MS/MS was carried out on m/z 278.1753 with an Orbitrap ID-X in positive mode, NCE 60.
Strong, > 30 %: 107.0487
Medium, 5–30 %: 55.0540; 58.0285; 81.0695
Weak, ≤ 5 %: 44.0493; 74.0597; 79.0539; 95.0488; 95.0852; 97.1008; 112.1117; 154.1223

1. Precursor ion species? [M+H]+
2. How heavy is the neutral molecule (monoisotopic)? 277.1678
3. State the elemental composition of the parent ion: C16H24NO3+
4. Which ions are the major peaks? 107.0487 C7H7O+; 97.1008 C7H13+; 95.0852 C7H11+; 95.0488 C6H7O+; 81.0695 C6H9+; 79.0539 C6H7+; 58.0285 C2H4NO+; 55.0540 C4H7+
5. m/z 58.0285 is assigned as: C2H4NO+
6. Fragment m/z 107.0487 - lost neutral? C9H17NO2
7. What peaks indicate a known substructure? 107.0487 = hydroxybenzyl
8. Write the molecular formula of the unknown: C16H23NO3
9. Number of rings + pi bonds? 6
10. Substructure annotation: amide; phenol; alcohol; benzene ring
11. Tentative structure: CN(Cc1ccc(O)cc1)C(=O)CC1(O)CCCCC1
